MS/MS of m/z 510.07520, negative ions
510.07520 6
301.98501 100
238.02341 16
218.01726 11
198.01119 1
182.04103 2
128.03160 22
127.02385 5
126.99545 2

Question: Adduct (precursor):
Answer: [M-H]-
Question: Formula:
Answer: C24H21ClF3NO4S
Question: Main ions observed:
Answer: 128.03160 C6H4F2N-
Question: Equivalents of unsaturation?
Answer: 13
Question: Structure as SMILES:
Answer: CC(c1ccc(F)cc1CCCC(=O)O)N(c1cc(F)ccc1F)S(=O)(=O)c1ccc(Cl)cc1
Question: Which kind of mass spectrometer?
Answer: Orbitrap ID-X
Question: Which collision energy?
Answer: merged NCE 15/20/60
